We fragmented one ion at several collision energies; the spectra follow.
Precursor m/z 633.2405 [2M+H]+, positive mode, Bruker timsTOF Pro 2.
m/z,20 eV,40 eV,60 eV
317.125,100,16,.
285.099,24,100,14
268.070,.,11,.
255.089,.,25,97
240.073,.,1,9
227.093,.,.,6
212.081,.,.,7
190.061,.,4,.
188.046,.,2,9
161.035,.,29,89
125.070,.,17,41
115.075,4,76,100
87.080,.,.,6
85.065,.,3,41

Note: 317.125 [C15H17N4O4+] is the top peak at low CE, replaced by 115.075 [C6H11O2+] once the energy is high.
Fragments: 317.125 C15H17N4O4+, 285.099 C14H13N4O3+, 268.070 C14H10N3O3+, 255.089 C13H11N4O2+, 125.070 C6H9N2O+, 115.075 C6H11O2+, 85.065 C5H9O+
Formula: C15H16N4O4
Smiles: COC1(c2noc(-c3cccc4[nH]c(=O)[nH]c34)n2)CCOCC1
